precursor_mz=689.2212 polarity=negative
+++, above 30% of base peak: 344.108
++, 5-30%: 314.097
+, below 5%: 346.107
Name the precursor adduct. [2M-H]-
Neutral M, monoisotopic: 345.1147
Molecular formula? C17H19N3O3S
Which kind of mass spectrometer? Bruker timsTOF Pro 2
CE: 40 eV
Collision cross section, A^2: 237.5
